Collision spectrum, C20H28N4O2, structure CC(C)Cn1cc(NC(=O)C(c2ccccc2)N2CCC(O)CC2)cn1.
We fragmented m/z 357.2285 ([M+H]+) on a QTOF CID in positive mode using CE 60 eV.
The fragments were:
91.0544 100 C7H7+
94.0405 60 C4H4N3+
118.0654 18 C8H8N+
122.0351 13 C5H4N3O+
130.0655 12 C9H8N+
145.0763 27 C9H9N2+
150.1030 23 C8H12N3+
155.0609 10 C10H7N2+
157.0761 18 C10H9N2+
172.0873 83 C10H10N3+
190.1234 49 C12H16NO+
228.1505 43 C14H18N3+
Ion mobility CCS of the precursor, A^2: 198.1
